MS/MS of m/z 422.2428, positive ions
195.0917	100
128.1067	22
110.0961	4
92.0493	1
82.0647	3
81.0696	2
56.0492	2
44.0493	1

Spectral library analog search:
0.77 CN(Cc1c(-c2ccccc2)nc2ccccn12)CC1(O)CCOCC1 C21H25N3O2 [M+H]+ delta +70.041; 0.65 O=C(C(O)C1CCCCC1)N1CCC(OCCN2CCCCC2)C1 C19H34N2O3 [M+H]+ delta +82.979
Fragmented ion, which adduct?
[M+H]+
Which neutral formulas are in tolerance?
C21H35F3NO2P (-0.5 ppm), C13H31F4N9S (-1.0 ppm), C14H33F2N5O7 (+1.7 ppm), C25H31N3O3 (-2.4 ppm), C19H37Cl2N5O (-4.7 ppm); 34 CHNOPSFCl formulas within 5 ppm
Determine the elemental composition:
C25H31N3O3
SMILES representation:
CC(C)(C)OC(=O)N1CCC(C(CO)n2c(-c3ccccc3)nc3ccccc32)CC1
Instrument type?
Orbitrap ID-X
CE:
NCE 60
